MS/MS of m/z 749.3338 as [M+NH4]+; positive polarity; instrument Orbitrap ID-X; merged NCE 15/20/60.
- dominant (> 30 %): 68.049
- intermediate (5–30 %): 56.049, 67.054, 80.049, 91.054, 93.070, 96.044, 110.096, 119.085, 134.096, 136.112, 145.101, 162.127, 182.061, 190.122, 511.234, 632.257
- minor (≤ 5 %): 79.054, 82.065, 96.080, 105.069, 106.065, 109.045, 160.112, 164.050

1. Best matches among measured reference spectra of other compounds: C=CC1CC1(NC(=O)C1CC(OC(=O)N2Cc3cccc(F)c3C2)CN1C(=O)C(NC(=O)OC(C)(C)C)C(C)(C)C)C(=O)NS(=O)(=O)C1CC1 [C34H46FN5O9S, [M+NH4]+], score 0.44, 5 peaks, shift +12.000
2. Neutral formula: C35H46FN5O9S
3. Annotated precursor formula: C35H50FN6O9S+
4. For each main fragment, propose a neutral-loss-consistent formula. 182.061 C9H9FNO2+, 91.054 C7H7+, 68.049 C4H6N+
5. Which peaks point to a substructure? 109.045 = fluorobenzyl; 91.054 = benzyl/tropylium
6. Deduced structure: C1=CCCCCCC(NC(=O)OC(C)(C)C)C(=O)N2CC(OC(=O)N3Cc4cccc(F)c4C3)CC2C(=O)NC2(C(=O)NS(=O)(=O)C3CC3)CC12
7. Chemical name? Danoprevir
